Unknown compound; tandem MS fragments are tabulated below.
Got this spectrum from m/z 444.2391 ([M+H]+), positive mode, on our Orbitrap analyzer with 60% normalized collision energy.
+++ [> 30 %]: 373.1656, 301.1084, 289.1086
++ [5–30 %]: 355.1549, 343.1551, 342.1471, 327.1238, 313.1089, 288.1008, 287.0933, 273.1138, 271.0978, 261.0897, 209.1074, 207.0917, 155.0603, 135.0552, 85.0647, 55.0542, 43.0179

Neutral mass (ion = [M+H]+): 444.2391 - 1.0073 = 443.2318 Da.
Searched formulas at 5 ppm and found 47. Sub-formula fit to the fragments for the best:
C22H34FNO7 -0.2 ppm, 81%
C20H36F3NO4S +0.2 ppm, 84%
C26H29N5O2 -0.7 ppm, 100%
C17H31FN9O2P -0.9 ppm, 92%
C21H30ClN9 +1.2 ppm, 86%
The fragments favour C26H29N5O2 (-0.7 ppm; RDBE 15).
How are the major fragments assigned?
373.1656 C22H21N4O2+, loss of C4H9N
355.1549 C22H19N4O+, loss of C4H11NO
301.1084 C18H13N4O+, loss of C8H17NO
289.1086 C17H13N4O+, loss of C9H17NO
155.0603 C10H7N2+, loss of C16H23N3O2
Bond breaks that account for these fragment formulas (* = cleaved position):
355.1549 *COc1ccc2c(c1)ncn2-c1ccc2cccc(N3CCC(*)CC3)c2n1
The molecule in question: Crenolanib (C26H29N5O2), SMILES CC1(COc2ccc3c(c2)ncn3-c2ccc3cccc(N4CCC(N)CC4)c3n2)COC1.
Name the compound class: Quinolines and derivatives / Aminoquinolines and derivatives
